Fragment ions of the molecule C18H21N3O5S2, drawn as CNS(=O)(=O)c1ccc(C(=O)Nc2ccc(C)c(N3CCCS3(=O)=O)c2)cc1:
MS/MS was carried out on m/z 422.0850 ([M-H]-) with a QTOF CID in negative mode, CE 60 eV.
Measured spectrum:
STRONG (above 30% of base peak): 93.997,139.994,170.028
MEDIUM (5-30%): 236.096,330.093
WEAK (below 5%): 64.970,76.032,106.067,235.087
Collision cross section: 205.8
